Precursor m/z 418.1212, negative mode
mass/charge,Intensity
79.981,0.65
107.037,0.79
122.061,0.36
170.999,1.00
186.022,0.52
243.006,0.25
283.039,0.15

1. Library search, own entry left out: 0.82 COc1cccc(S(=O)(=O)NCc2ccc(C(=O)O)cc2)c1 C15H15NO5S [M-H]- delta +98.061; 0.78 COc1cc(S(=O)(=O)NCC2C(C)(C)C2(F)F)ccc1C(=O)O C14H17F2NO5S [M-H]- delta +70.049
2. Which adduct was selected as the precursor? [M+Cl]-
3. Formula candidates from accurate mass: C17H25N3O5S (+0.8 ppm), C16H23FN5O3P (-1.2 ppm), C15H27F2N3O2S2 (+1.4 ppm), C16H27ClFNO6 (+1.8 ppm); 48 CHNOPSFCl formulas within 5 ppm
4. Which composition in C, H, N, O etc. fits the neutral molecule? C17H25N3O5S
5. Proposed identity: Veralipride
6. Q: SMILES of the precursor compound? C=CCN1CCCC1CNC(=O)c1cc(S(N)(=O)=O)cc(OC)c1OC
7. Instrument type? Orbitrap ID-X
8. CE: 60% (normalized)
